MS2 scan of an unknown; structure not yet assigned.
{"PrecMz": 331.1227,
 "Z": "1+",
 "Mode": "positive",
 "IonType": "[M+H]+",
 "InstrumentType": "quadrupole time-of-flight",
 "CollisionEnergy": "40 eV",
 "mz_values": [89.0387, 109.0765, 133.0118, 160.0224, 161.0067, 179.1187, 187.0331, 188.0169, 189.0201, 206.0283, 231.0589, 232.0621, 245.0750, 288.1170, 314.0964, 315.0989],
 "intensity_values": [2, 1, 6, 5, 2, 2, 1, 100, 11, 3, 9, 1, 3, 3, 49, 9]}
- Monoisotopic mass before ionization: 330.1150
- Precursor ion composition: C16H19N4O2S+
- Assigned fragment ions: 314.0964 C16H16N3O2S+; 245.0750 C13H13N2OS+; 231.0589 C12H11N2OS+; 188.0169 C10H6NOS+; 160.0224 C9H6NS+
- What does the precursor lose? H3N (ammonia) to 314.0964
- Which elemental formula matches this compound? C16H18N4O2S
- Degree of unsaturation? 10
- Give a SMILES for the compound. NC(=O)N1CCCN(C(=O)c2ncsc2-c2ccccc2)CC1
